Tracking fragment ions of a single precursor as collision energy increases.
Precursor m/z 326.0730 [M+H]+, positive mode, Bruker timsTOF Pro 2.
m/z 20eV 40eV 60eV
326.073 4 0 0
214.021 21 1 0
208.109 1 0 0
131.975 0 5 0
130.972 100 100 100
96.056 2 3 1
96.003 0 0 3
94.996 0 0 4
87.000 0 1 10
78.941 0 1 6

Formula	C14H16ClN3O2S
Smiles	O=C(CC1CCCO1)Nc1ccnn1Cc1ccc(Cl)s1
Name	N-{1-[(5-chlorothiophen-2-yl)methyl]-1H-pyrazol-5-yl}-2-(oxolan-2-yl)acetamide
